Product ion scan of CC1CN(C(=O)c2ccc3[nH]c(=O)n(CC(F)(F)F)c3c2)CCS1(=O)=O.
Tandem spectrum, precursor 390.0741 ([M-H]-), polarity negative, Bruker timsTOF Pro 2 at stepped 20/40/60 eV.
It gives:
90.986 0.10 C2H3O2S-
105.001 0.02 C3H5O2S-
127.030 0.15 C8H3N2-
194.030 0.02
200.082 0.04 C11H10N3O-
210.067 0.03 C12H8N3O-
230.074 0.03
258.069 0.02 C13H9FN3O2-
278.075 0.05 C13H10F2N3O2-
292.076 0.11 C13H14N3O3S-
322.068 0.57
350.063 0.04 C15H13FN3O4S-
370.069 0.94 C15H14F2N3O4S-
390.075 1.00 C15H15F3N3O4S-
Collision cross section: 185.0
